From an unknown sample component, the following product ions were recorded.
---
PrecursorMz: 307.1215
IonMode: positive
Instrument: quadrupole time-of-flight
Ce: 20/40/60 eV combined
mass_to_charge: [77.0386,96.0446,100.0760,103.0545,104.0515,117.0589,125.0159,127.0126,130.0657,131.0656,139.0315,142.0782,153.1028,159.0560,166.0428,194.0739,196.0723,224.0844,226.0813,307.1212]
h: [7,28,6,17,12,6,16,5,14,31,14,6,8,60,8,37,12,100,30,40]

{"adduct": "[M+H]+", "formula": "C16H19ClN2O2", "smiles": "Cc1cnc(CN2CC(c3cccc(Cl)c3)OCC2C)o1"}
